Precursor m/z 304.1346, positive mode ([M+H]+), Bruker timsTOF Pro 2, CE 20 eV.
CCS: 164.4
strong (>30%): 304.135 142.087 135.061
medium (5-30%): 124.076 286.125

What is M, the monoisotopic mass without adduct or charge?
303.1271
What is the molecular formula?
C17H18FNO3
Elucidated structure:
O=C(O)C1CC2CCC1N2C(=O)C1CCc2cc(F)ccc21
Title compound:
7-(5-fluoro-2,3-dihydro-1H-indene-1-carbonyl)-7-azabicyclo[2.2.1]heptane-2-carboxylic acid
